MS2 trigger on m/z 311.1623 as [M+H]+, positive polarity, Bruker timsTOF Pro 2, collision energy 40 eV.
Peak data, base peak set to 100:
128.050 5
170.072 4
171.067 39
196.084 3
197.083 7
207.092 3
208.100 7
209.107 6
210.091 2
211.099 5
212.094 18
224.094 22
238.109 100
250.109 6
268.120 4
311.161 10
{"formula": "C16H18N6O", "name": "(4-{5-phenyl-[1,2,4]triazolo[1,5-a]pyrimidin-7-yl}piperazin-2-yl)methanol", "smiles": "OCC1CN(c2cc(-c3ccccc3)nc3ncnn23)CCN1"}
